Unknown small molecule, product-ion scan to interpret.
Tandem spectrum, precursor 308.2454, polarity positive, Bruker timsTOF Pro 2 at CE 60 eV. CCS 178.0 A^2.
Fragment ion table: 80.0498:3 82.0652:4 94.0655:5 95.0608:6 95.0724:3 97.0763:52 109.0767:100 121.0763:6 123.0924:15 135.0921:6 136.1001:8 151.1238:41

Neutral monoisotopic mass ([M+H]+): 308.2454 - 1.0073 = 307.2381 Da
Got 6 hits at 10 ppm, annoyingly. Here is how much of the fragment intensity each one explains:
C13H30FN5O2 -0.7 ppm, 3%
C14H34N3O2P -2.4 ppm, 3%
C16H29N5O +3.0 ppm, 99%
In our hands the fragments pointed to C16H29N5O: +3.0 ppm, RDBE 5.
Fragment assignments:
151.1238 C9H15N2+, loss of C7H15N3O
136.1001 C8H12N2+, loss of C8H18N3O
135.0921 C8H11N2+, loss of C8H19N3O
123.0924 C7H11N2+, loss of C9H19N3O
121.0763 C7H9N2+, loss of C9H21N3O
109.0767 C6H9N2+, loss of C10H21N3O
97.0763 C5H9N2+, loss of C11H21N3O
Annotated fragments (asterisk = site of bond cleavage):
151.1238 *Cc1cn(C)nc1C(C)(C)C
136.1001 *c1cn(C)nc1C(C)(C)C
135.0921 *c1cn(C)nc1C(C)(C)C
97.0763 *CN1CCN(*)CC1
Taken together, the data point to CC(C)(C)c1nn(C)cc1CN1CCN(C(=O)N(C)C)CC1 (C16H29N5O).
